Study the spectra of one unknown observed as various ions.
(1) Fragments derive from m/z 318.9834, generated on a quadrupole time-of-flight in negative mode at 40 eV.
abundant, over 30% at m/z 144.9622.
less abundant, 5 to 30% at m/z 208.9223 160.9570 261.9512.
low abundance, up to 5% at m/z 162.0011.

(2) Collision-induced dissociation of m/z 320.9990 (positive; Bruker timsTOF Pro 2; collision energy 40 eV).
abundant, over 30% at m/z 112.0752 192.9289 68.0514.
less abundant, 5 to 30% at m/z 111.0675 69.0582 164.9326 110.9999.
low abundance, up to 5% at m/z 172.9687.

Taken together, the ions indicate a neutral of 319.9907 from 318.9834 as [M-H]-, 319.9917 from 320.9990 as [M+H]+.
Candidate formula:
C10H10Cl2N4O2S
Identify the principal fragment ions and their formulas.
from the [M-H]- precursor, 208.9223 C6H3Cl2O2S-; 144.9622 C6H3Cl2-
Can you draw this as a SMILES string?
c1(Cl)ccc(S(=O)(=O)C(C)c2nnnn2C)cc1Cl
